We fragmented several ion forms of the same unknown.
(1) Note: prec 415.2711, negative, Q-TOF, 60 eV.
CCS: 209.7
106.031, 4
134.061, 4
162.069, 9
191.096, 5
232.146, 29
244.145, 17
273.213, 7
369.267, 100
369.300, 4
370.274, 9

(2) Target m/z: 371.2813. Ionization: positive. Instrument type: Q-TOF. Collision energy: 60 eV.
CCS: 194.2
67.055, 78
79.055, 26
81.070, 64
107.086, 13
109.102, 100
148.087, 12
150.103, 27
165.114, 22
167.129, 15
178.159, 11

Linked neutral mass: 370.2729 from 415.2711 as [M+HCOO]-, 370.2740 from 371.2813 as [M+H]+
- Which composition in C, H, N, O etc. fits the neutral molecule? C22H34N4O
- Can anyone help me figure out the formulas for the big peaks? from the [M+HCOO]- precursor, 369.267 C22H33N4O-, 244.145 C14H18N3O-, 232.146 C13H18N3O-, 191.096 C9H11N4O-, 162.069 C8H8N3O-
- Please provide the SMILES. C1C2CCC1(CN1CCCC(c3n[nH]cc3NC(=O)C3CCCC3)C1)CC2
